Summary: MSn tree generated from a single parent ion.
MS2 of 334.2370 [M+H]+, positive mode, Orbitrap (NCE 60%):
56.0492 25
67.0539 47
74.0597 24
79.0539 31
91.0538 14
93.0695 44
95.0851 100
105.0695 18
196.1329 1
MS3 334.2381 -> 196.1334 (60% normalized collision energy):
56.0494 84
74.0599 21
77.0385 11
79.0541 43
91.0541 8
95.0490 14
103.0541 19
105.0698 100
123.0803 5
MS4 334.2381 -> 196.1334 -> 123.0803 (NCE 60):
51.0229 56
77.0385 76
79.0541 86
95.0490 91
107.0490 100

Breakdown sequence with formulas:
C20H32NO3+ -(C9H14O)-> C11H18NO2+ -(C3H7NO)-> C8H11O+
1. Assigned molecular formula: C20H31NO3
2. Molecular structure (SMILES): Cc1cccc(C)c1OCC(O)CNC1CCCC12CCOCC2
